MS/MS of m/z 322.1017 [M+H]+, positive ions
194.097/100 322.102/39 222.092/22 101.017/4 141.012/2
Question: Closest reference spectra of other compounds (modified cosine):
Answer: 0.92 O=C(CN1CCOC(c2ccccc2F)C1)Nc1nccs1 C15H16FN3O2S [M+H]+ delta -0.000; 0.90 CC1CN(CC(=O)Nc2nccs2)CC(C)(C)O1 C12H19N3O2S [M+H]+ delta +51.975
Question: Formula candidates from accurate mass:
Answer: C13H18F2NO4P (+0.8 ppm), C15H16FN3O2S (-0.9 ppm), C16H20NO2PS (-2.5 ppm), C10H19F3NO5P (-2.7 ppm), C8H19ClF2N5O2P (+3.5 ppm); 30 CHNOPSFCl formulas within 5 ppm
Question: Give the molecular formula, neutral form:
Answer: C15H16FN3O2S
Question: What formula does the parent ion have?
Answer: C15H17FN3O2S+
Question: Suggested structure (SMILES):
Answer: O=C(CN1CCOC(c2cccc(F)c2)C1)Nc1nccs1
Question: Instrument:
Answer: Orbitrap ID-X
Question: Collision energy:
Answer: NCE 20
